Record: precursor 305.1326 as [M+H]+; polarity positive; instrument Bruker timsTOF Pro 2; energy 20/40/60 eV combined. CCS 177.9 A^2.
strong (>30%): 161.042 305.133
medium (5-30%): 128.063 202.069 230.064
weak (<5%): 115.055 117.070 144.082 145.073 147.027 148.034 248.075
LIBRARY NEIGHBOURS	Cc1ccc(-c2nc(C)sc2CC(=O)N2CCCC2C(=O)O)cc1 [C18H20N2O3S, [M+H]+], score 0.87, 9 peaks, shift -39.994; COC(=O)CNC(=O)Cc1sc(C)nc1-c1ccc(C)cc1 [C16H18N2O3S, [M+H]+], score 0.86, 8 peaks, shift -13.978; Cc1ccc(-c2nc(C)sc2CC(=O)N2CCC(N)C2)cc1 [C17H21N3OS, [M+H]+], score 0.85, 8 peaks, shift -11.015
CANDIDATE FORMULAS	C16H17F5 (+0.9 ppm), C16H20N2O2S (+2.5 ppm), C13H18F6O (-2.8 ppm), C10H23Cl2FN4O (+6.7 ppm), C11H18F2N6S (-9.4 ppm); 42 CHNOPSFCl formulas within 10 ppm
FORMULA	C16H20N2O2S
SMILES	Cc1ccc(-c2nc(C)sc2CC(=O)NC(C)CO)cc1
